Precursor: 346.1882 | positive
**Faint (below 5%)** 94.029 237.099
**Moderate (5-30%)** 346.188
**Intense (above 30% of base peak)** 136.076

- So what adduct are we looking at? [M+H]+
- Monoisotopic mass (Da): 345.1801
- Provide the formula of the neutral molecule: C17H23N5O3
- Main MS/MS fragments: 136.076 C8H10NO+, 94.029 C5H4NO+
- Resolved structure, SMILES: CC(=O)NC1(c2nc(C)no2)CCN(C(=O)c2cccn2C(C)C)C1
- MS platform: Bruker timsTOF Pro 2
- Energy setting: 20 eV
- Collision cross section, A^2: 183.9
